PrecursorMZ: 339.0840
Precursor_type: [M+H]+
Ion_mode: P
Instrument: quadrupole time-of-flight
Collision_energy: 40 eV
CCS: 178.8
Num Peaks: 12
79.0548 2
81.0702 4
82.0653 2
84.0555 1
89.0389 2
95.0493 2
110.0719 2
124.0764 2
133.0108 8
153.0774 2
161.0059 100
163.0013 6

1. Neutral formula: C15H18N2O3S2
2. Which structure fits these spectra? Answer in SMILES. NS(=O)(=O)CC1CCN(C(=O)c2cc3ccccc3s2)CC1
